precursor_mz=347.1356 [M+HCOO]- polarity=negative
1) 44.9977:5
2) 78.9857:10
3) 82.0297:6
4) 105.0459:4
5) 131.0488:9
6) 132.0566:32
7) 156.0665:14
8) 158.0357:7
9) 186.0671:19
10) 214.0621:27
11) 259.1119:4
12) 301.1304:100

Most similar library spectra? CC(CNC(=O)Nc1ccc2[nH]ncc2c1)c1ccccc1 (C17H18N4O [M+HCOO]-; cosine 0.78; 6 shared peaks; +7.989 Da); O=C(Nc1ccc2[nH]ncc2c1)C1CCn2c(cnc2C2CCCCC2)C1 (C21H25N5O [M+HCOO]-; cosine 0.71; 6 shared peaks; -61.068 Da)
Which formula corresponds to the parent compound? C15H18N4O3
Which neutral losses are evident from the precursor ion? CH2O2 (formic acid from the adduct) to 301.1304
Groups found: amide, lactam, methoxy, benzene ring, pyrazole
Putative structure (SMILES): COCCN1CC(C(=O)Nc2ccc3[nH]ncc3c2)CC1=O
Instrument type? Orbitrap ID-X, MSn scans merged into one pseudo-MS2
CE: merged NCE 15/20/40/60
